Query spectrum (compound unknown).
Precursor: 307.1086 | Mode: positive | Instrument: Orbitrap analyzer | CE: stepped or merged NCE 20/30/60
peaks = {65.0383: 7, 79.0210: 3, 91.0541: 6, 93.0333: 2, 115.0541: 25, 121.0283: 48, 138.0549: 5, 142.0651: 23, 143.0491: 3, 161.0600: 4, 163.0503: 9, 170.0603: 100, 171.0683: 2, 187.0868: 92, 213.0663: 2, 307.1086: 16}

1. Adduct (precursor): [M+H]+
2. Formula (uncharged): C18H14N2O3
3. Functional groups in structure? amide, phenol, benzene ring
4. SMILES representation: O=C(NN=Cc1c(O)ccc2ccccc12)c1ccccc1O
5. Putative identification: HNASH
